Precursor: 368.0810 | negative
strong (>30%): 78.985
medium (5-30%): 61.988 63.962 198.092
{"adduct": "[M+HCOO]-", "candidate_formulas": "C15H17NO5S (+0.2 ppm), C18H14ClN3O (+0.8 ppm), C16H10FN5O2 (+2.9 ppm), C16H18FNOS2 (+4.4 ppm); 34 CHNOPSFCl formulas within 5 ppm", "formula": "C15H17NO5S", "fragments": "198.092 C13H12NO-; 78.985 CH3O2S-; 63.962 O2S-", "smiles": "CS(=O)(=O)c1cc(NC(=O)CC2C=CCC2)cc(C(=O)O)c1", "instrument": "Orbitrap ID-X", "collision_energy": "60% (normalized)"}
